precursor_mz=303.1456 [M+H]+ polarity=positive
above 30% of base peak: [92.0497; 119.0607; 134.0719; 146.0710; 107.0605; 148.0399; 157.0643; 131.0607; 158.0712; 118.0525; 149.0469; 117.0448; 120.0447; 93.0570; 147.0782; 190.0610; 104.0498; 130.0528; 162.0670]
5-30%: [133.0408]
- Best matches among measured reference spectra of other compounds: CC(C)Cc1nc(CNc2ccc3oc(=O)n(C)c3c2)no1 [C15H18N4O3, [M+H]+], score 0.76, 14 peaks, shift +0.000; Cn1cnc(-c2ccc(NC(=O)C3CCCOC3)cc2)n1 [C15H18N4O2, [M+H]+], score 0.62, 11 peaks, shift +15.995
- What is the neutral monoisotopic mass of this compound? 302.1379
- Give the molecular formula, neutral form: C15H18N4O3
- Main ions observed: 148.0399 C8H6NO2+, 134.0719 C7H8N3+, 131.0607 C8H7N2+, 119.0607 C7H7N2+, 118.0525 C7H6N2+, 117.0448 C7H5N2+, 107.0605 C6H7N2+, 92.0497 C6H6N+
- Moieties: aniline nitrogen, benzene ring
- Translate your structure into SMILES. CCCCc1nc(CNc2ccc3oc(=O)n(C)c3c2)no1
- Molecule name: 5-{[(5-butyl-1,2,4-oxadiazol-3-yl)methyl]amino}-3-methyl-2,3-dihydro-1,3-benzoxazol-2-one
- Which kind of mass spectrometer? Bruker timsTOF Pro 2
- Which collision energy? 60 eV
- Collision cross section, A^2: 176.0
